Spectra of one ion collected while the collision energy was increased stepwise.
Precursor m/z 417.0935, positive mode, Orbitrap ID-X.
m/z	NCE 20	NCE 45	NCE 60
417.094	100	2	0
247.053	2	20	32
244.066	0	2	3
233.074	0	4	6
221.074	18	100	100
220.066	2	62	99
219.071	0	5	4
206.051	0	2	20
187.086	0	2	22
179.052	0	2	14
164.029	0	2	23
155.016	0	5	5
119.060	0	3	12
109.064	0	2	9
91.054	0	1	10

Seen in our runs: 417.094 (C20H21N2O4S2+) tops the low-energy scan, 221.074 (C11H13N2OS+) tops the high-energy scan.
1. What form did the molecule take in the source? [M+H]+
2. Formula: C20H20N2O4S2
3. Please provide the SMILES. Cc1ccc(S(=O)(=O)CC(=O)Nc2nc(-c3ccc(OC)cc3)c(C)s2)cc1
